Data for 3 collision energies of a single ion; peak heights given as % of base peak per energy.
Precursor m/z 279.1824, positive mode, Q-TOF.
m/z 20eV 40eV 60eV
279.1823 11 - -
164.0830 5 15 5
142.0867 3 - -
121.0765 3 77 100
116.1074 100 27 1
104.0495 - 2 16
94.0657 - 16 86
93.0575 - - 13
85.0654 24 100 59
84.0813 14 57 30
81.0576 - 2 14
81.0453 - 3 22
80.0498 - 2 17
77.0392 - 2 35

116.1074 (C6H14NO+) is most intense at low collision energy but is overtaken by 121.0765 (C7H9N2+) at high collision energy.
1. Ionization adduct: [M+H]+
2. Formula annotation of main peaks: 164.0830 C8H10N3O+; 121.0765 C7H9N2+; 116.1074 C6H14NO+; 104.0495 C7H6N+; 94.0657 C6H8N+; 93.0575 C6H7N+; 85.0654 C5H9O+; 84.0813 C5H10N+
3. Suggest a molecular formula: C14H22N4O2
4. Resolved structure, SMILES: COC1CC(N(C)C(=O)NC2CCc3[nH]ncc3C2)C1
